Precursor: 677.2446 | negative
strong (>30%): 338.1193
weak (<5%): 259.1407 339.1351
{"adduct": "[2M-H]-", "formula": "C15H21N3O4S", "instrument": "Bruker timsTOF Pro 2", "collision_energy": "stepped 20/40/60 eV", "ccs": "250.3"}
